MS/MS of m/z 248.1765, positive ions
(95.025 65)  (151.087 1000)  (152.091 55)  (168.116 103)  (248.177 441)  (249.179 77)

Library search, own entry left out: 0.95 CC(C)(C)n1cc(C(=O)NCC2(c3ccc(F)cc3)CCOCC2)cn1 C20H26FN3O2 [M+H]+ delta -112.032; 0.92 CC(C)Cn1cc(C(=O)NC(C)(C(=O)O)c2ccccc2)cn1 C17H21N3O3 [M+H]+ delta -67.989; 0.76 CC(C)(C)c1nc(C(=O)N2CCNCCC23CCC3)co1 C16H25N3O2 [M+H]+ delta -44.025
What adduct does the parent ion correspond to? [M+H-CH3OH]+
Exact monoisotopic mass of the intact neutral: 279.1947
What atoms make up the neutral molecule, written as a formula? C15H25N3O2
Product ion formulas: 151.087 C8H11N2O+, 95.025 C4H3N2O+
Which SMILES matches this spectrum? c1nn(CC(C)C)cc1C(=O)NC(C)C1(OC)CCC1
MS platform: Bruker timsTOF Pro 2
Collision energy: 20 eV
Collision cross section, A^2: 161.8
